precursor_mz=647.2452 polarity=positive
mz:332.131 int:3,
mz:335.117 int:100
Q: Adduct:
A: [2M+Na]+
Q: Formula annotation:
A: C18H17FN2O2
Q: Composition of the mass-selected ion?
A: C36H34F2N4NaO4+
Q: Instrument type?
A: Bruker timsTOF Pro 2
Q: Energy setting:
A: stepped 20/40/60 eV
Q: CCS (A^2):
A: 246.2
